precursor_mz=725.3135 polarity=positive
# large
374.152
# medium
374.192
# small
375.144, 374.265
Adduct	[2M+Na]+
Neutral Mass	351.1617
Formula	C17H25N3O3S
Precursor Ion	C34H50N6NaO6S2+
Instrument	Bruker timsTOF Pro 2
Collision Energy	60 eV
Ccs	259.9
